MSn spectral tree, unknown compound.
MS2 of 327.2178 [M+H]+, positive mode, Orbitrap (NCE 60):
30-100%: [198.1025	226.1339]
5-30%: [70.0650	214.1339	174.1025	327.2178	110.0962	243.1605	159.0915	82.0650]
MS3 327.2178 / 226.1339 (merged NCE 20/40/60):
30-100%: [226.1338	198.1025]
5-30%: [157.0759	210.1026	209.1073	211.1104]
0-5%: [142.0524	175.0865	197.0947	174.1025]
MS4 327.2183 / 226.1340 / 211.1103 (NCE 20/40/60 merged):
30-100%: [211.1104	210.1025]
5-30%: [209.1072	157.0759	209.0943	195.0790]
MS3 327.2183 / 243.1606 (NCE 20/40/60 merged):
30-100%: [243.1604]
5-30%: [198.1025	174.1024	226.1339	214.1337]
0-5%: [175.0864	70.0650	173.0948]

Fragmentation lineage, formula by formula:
C19H27N4O+, minus C5H11NO gives C14H16N3+, minus CH3 gives C13H13N3+
C19H27N4O+, minus C5H8O gives C14H19N4+
1. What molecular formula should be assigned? C19H26N4O
2. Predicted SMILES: Cc1cc(C)c2ccc(NC3CCN(C4CCOCC4)C3)nc2n1
